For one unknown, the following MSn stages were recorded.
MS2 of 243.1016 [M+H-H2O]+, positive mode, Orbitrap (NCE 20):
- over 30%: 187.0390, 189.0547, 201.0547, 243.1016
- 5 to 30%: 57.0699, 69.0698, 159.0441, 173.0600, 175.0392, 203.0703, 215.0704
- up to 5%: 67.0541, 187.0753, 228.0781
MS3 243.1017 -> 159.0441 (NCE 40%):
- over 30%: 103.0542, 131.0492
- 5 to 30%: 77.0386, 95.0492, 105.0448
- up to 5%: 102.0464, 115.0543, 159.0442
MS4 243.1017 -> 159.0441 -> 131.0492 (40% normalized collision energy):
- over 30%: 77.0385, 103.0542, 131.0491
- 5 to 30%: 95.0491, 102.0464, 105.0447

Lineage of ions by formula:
C15H15O3+ -(C5H8O)-> C10H7O2+ -(CO)-> C9H7O+
What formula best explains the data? C15H16O4
Any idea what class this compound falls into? Coumarins and derivatives
Identify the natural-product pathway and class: Shikimates and Phenylpropanoids; Coumarins; Simple coumarins
Compound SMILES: C=C(C)C(O)Cc1c(OC)ccc2ccc(=O)oc12
Name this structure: Auraptenol
